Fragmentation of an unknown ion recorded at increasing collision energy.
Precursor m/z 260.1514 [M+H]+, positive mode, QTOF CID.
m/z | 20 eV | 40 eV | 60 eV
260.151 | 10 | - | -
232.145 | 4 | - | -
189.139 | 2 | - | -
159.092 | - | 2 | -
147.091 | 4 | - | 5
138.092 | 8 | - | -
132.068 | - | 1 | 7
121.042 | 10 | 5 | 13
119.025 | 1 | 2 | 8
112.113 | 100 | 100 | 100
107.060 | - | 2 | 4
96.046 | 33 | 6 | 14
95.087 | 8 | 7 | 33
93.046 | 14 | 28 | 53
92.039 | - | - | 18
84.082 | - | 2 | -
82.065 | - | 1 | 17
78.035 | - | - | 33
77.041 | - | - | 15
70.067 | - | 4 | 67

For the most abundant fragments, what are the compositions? 112.113 C7H14N+, 96.046 C5H6NO+, 95.087 C7H11+, 82.065 C5H8N+, 78.035 C5H4N+, 70.067 C4H8N+. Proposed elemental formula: C13H17N5O. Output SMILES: CC1CCCC(C)N1C(=O)c1ccc2nnnn2c1.
